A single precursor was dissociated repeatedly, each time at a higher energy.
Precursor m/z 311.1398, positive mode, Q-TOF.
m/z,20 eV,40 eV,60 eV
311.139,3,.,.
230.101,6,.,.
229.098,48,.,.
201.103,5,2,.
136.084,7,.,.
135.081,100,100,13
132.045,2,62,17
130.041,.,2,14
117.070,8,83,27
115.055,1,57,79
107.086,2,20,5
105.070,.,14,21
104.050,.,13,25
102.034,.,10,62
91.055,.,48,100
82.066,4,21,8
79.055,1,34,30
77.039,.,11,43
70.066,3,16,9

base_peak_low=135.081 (C9H11O+); base_peak_high=91.055 (C7H7+)
{"adduct": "[M+H]+", "formula": "C18H18N2O3", "smiles": "Cc1ccc(C2CCCN2C(=O)COc2ccccc2C#N)o1"}
